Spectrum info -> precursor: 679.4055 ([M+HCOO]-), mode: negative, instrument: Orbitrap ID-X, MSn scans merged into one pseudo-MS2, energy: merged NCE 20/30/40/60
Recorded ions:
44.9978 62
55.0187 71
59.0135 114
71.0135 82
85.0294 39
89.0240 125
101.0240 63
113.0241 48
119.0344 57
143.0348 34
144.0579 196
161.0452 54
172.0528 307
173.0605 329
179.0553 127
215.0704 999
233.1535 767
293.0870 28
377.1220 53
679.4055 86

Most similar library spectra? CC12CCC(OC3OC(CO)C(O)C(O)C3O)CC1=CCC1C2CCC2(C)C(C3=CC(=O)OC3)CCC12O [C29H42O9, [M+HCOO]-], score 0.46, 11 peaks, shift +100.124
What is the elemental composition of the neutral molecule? C36H58O9
Fragment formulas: 233.1535 C15H21O2-; 179.0553 C6H11O6-; 89.0240 C3H5O3-
Telltale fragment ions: 113.0241 = hexuronic-acid or hexose ring fragment, 59.0135 = acetate or sugar cross-ring ion
Hydrogen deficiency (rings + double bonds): 8
What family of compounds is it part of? Lipids and lipid-like molecules > Steroids and steroid derivatives > Cucurbitacins
Assigned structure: CC(CC=CC(C)(C)O)C1CCC2(C)C3C(OC4OC(CO)C(O)C(O)C4O)C=C4C(CCC(O)C4(C)C)C3(C=O)CCC12C
Name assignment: Momordicoside L
